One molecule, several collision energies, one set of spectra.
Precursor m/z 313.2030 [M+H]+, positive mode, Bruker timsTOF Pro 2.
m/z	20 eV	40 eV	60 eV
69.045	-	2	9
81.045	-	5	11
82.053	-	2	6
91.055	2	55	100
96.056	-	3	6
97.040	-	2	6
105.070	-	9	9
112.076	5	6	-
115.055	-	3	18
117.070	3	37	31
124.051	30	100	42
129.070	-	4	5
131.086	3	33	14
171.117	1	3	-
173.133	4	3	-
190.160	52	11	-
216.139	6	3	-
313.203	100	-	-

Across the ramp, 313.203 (C18H25N4O+) is the base peak at the low end and 91.055 (C7H7+) at the high end.
- Fragmentation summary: 190.160 C13H20N+; 131.086 C10H11+; 124.051 C5H6N3O+; 117.070 C9H9+; 115.055 C9H7+; 91.055 C7H7+; 81.045 C4H5N2+
- Anyone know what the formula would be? C18H24N4O
- Enter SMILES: Cn1cc(NC(=O)N2CCCCC2CCc2ccccc2)cn1
